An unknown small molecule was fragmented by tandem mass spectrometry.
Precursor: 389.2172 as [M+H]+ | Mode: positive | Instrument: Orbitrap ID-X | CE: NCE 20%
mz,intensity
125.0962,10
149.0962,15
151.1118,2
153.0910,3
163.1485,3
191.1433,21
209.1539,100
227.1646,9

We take [M+H]+, so the intact neutral weighs 389.2172 - 1.0073 = 388.2099 Da.
There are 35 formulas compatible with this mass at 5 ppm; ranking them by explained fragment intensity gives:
C14H29N8O3P -0.3 ppm, 100%
C19H32O8 +0.5 ppm, 100%
C20H36O3S2 -1.7 ppm, 100%
C20H28N4O4 -2.9 ppm, 100%
Rather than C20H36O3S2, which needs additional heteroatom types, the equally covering C19H32O8 is selected (+0.5 ppm, RDBE 4).
The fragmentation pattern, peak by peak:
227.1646 C13H23O3+, loss of an anhydrohexose (C6H10O5)
209.1539 C13H21O2+, loss of a hexose (C6H12O6)
191.1433 C13H19O+, loss of C6H14O7
149.0962 C10H13O+, loss of C9H20O7
125.0962 C8H13O+, loss of C11H20O7
Structural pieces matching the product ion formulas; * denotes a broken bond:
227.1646 *OC(C)CCC1(O)C(C)=CC(=O)CC1(C)C
209.1539 *C(C)CCC1(O)C(C)=CC(=O)CC1(C)C
191.1433 *C(C)CCC1(*)C(C)=CC(=O)CC1(C)C
149.0962 *CC1(*)C(C)=CC(=O)CC1(C)C
Natural-product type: Terpenoids > Apocarotenoids > Apocarotenoids(ε-)
Literature-reported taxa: Sarcandra glabra, Camellia sinensis
Identity: icariside B5, C19H32O8, structure CC1=CC(=O)CC(C)(C)C1(O)CCC(C)OC1OC(CO)C(O)C(O)C1O.
